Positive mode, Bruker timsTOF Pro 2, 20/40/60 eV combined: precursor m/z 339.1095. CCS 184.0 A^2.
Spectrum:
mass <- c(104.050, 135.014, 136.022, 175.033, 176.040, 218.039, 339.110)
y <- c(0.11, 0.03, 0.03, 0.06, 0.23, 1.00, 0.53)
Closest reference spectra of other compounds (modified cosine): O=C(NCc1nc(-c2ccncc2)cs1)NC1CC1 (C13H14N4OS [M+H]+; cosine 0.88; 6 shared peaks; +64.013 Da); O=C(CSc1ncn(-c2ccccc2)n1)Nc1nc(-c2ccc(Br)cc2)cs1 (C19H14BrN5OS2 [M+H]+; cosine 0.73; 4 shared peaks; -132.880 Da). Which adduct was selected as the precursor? [M+H]+. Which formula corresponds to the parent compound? C15H16F2N4OS. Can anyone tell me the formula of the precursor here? C15H17F2N4OS+. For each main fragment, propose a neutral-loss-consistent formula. 218.039 C10H8N3OS+, 176.040 C9H8N2S+, 175.033 C9H7N2S+. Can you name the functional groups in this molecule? urea, pyridine, pyrrolidine, thiazole. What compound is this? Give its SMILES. O=C(NCc1nc(-c2ccncc2)cs1)N1CCCC1C(F)F.
